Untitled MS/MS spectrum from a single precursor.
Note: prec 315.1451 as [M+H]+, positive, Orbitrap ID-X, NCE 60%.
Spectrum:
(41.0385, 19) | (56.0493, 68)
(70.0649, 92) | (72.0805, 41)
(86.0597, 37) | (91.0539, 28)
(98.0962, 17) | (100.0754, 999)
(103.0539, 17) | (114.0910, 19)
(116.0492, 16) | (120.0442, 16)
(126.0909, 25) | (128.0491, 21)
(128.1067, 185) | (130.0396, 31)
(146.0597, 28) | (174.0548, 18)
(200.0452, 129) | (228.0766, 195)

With [M+H]+ as the ion type, we get M = 315.1451 - 1.0073 = 314.1378.
Neutral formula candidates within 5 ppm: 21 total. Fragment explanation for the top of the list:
C16H18N4O3 -0.2 ppm, 100%
C9H18N10OS -2.4 ppm, 100%
C9H15FN10O2 +4.7 ppm, 100%
Result: C16H18N4O3 (-0.2 ppm, RDBE 10). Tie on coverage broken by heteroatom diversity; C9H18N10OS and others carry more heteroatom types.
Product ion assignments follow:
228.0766 C12H10N3O2+, loss of morpholine (C4H9NO)
200.0452 C10H6N3O2+, loss of C6H13NO
128.1067 C7H14NO+, loss of C9H5N3O2
100.0754 C5H10NO+, loss of C11H9N3O2; methylene-morpholinium
86.0597 C4H8NO+, loss of C12H11N3O2
72.0805 C4H10N+, loss of C12H9N3O3
70.0649 C4H8N+, loss of C12H11N3O3
56.0493 C3H6N+, loss of C13H13N3O3
These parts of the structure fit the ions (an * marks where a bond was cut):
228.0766 *CCCn1nnc2c(=O)oc3ccccc3c21
200.0452 *Cn1nnc2c(=O)oc3ccccc3c21
128.1067 *CCCN1CCOCC1
100.0754 *CN1CCOCC1
We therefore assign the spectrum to O=c1oc2ccccc2c2c1nnn2CCCN1CCOCC1, a compound of formula C16H18N4O3.
What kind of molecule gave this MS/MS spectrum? Phenylpropanoids and polyketides > Coumarins and derivatives
